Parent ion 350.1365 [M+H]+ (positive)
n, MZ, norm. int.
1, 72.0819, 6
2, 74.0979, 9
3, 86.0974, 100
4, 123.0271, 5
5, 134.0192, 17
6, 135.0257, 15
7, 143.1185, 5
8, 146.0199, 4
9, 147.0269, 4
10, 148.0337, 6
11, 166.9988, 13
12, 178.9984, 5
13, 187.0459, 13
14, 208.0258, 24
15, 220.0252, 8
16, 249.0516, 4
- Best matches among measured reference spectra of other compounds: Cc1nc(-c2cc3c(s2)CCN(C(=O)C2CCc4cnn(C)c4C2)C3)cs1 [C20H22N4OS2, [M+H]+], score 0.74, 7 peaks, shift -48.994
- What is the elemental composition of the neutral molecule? C17H23N3OS2
- Molecular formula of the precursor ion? C17H24N3OS2+
- Product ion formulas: 220.0252 C11H10NS2+; 208.0258 C10H10NS2+; 135.0257 C8H7S+; 134.0192 C8H6S+; 123.0271 C7H7S+; 86.0974 C5H12N+; 74.0979 C4H12N+; 72.0819 C4H10N+
- IHD? 8
- What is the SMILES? CCN(CC)C(=O)CN1CCc2sc(-c3csc(C)n3)cc2C1
- MS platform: Bruker timsTOF Pro 2
- Which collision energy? 60 eV
- Collision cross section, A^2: 191.3
